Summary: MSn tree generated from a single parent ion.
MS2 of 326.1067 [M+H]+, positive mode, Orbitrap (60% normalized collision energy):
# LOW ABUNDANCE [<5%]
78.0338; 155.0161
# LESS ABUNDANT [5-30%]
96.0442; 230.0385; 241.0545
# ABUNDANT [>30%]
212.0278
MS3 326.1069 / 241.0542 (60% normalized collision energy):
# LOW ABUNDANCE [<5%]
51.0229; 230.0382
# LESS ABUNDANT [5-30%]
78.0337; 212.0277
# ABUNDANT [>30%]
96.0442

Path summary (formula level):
C16H16N5OS+, minus C4H7NO gives C12H9N4S+
Q: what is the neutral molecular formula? C16H15N5OS
SMILES: O=C(CNc1nc(-c2ccccn2)nc2sccc12)NC1CC1
